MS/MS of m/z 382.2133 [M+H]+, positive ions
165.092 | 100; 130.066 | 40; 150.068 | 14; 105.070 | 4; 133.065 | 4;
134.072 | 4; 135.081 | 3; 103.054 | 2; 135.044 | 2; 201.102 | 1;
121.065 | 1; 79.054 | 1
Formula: C22H27N3O3
Fragments: 165.092 C10H13O2+; 133.065 C9H9O+; 130.066 C9H8N+; 105.070 C8H9+
Groups: methoxy, urea, benzene ring, indole
Smiles: CCN(Cc1ccc2[nH]ccc2c1)C(=O)NC(C)c1ccc(OC)c(OC)c1
Instrument: Bruker timsTOF Pro 2
Collision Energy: 40 eV
Ccs: 193.3
